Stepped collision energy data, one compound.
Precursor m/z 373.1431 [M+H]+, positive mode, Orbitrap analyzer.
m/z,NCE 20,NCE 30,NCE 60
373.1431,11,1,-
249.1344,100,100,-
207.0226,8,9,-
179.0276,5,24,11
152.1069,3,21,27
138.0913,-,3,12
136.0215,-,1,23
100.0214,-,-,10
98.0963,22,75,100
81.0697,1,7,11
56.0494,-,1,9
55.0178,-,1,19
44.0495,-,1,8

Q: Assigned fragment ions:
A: 179.0276 C8H7N2OS+, 152.1069 C9H14NO+, 138.0913 C8H12NO+, 98.0963 C6H12N+, 81.0697 C6H9+, 55.0178 C3H3O+
Q: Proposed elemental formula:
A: C17H20N6O2S
Q: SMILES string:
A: O=C(CCc1nc(-c2cccs2)no1)N1CCC(Cn2ccnn2)CC1
